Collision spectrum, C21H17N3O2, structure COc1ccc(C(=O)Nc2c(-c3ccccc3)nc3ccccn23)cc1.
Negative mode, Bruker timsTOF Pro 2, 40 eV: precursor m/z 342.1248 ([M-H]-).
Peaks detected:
[207.080, 100]
[92.027, 32]
[120.022, 29]
[342.126, 8] (C21H16N3O2-)
[234.067, 6] (C14H8N3O-)
[326.094, 5] (C20H12N3O2-)
[327.100, 4] (C20H13N3O2-)
